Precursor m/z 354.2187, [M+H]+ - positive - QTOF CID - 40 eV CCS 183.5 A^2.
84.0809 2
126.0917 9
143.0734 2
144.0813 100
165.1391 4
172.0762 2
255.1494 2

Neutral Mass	353.2103
Candidate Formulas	C18H28FN3O3 (-0.1 ppm), C15H33Cl2N5 (+0.3 ppm), C21H27N3O2 (+3.1 ppm); 30 CHNOPSFCl formulas within 10 ppm
Formula	C21H27N3O2
Precursor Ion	C21H28N3O2+
Groups	amide; benzene ring; indole; pyrrolidine
Smiles	C1CC1N(CC1CCCN1C(=O)Cn1c(C)cc2ccccc21)C(C)=O
